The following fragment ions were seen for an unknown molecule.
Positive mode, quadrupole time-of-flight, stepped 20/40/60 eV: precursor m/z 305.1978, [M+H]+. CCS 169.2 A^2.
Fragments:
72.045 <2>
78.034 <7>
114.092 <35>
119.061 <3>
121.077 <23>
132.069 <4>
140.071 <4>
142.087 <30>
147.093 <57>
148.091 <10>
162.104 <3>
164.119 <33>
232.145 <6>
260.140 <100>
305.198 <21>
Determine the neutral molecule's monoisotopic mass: 304.1899. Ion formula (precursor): C16H25N4O2+. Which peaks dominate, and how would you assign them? 260.140 C14H18N3O2+, 232.145 C13H18N3O+, 164.119 C9H14N3+, 147.093 C9H11N2+, 142.087 C7H12NO2+, 121.077 C7H9N2+, 114.092 C6H12NO+, 78.034 C5H4N+. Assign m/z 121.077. C7H9N2+. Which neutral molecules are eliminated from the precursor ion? C2H7N (dimethylamine or ethylamine) to 260.140. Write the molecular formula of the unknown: C16H24N4O2. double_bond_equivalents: 7. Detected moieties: amide; aniline nitrogen; pyridine; piperazine. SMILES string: CCNC(=O)CCCC(=O)N1CCN(c2ccccn2)CC1.
